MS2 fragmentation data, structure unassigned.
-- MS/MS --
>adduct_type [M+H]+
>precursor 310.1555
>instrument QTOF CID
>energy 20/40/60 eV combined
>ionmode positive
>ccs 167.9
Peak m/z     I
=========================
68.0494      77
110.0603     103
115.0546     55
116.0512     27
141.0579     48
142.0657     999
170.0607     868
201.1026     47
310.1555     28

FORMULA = C18H19N3O2
SMILES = Cc1noc(C)c1CN(C)C(=O)Cc1cccc2cccnc12
